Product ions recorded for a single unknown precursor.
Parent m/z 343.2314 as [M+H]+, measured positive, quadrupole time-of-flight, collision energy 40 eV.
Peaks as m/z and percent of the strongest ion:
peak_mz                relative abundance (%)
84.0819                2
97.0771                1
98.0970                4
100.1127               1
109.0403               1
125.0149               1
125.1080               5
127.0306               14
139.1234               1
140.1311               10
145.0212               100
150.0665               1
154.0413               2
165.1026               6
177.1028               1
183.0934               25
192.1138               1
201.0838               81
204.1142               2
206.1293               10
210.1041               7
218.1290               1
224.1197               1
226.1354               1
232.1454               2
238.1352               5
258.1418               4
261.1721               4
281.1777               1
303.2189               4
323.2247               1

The [M+H]+ assignment implies a neutral mass of 343.2314 - 1.0073 = 342.2241 Da.
Candidates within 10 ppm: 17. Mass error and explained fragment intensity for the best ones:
C12H26N10O2 +0.3 ppm, 14%
C17H28F2N4O +2.9 ppm, 95%
C11H30N6O6 +4.2 ppm, 28%
C10H31N8O3P -4.5 ppm, 11%
In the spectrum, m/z 183.0934 is attributed to C9H12FN2O+ from C17H28F2N4O, which C11H30N6O6 cannot reproduce.
Of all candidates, C17H28F2N4O explains the product ions best (+2.9 ppm, RDBE 5).
Assign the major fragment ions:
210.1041 C10H13FN3O+, loss of C7H16FN
206.1293 C11H16N3O+, loss of C6H13F2N
201.0838 C9H11F2N2O+, loss of C8H18N2
183.0934 C9H12FN2O+, loss of C8H17FN2
145.0212 C5H3F2N2O+, loss of C12H26N2
140.1311 C8H16N2+, loss of C9H13F2N2O
127.0306 C5H4FN2O+, loss of C12H25FN2
Formula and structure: C17H28F2N4O; CC(C)Cn1cc(C(F)F)c(C(=O)N2CCCN(C(C)C)CC2)n1
